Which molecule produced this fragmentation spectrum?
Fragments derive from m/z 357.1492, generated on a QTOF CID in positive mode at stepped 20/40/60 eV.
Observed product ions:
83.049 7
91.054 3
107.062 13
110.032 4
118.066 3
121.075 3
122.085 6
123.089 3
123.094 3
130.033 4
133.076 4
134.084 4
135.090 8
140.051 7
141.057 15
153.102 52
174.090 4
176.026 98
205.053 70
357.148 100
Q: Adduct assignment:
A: [M+H]+
Q: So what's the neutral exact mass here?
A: 356.1404
Q: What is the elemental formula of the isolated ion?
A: C19H22ClN4O+
Q: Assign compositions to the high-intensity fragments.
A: 205.053 C11H10ClN2+, 176.026 C10H7ClN+, 153.102 C8H13N2O+, 141.057 C10H7N+, 135.090 C8H11N2+
Q: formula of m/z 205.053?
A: C11H10ClN2+
Q: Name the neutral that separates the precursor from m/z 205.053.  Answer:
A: C8H12N2O
Q: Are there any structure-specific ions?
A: 91.054 = benzyl/tropylium
Q: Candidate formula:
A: C19H21ClN4O
Q: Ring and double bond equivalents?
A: 11
Q: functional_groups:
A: secondary amine, benzene ring, pyridine, imidazole, aryl chloride
Q: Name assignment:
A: [(6-chloroquinolin-8-yl)methyl]({[(2R,3S)-2-(1-methyl-1H-imidazol-2-yl)oxolan-3-yl]methyl})amine
Q: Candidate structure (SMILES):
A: Cn1ccnc1C1OCCC1CNCc1cc(Cl)cc2cccnc12
